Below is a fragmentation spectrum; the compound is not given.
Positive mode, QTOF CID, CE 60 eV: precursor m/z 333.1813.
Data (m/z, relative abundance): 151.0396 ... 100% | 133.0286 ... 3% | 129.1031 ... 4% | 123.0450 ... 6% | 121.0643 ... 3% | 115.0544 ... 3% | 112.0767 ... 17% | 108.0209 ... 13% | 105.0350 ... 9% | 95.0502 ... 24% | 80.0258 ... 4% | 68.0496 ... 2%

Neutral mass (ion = [M+H]+): 333.1813 - 1.0073 = 332.1740 Da.
Accurate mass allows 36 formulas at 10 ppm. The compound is C18H24N2O4 (+1.3 ppm, 8 rings plus double bonds).
Top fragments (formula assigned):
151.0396 C8H7O3+, loss of C10H18N2O
123.0450 C7H7O2+, loss of C11H18N2O2
112.0767 C6H10NO+, loss of C12H15NO3
105.0350 C7H5O+, loss of C11H20N2O3; benzoyl
95.0502 C6H7O+, loss of C12H18N2O3
For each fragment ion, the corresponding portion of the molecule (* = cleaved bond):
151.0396 *Oc1cc(OC)ccc1C(*)=O
123.0450 *Oc1cc(OC)ccc1*
105.0350 *c1ccc(OC)cc1*
Annotation: COc1ccc(C(=O)N2CCC(CC(N)=O)C2)c(OCC2CC2)c1, C18H24N2O4
Stereochemistry: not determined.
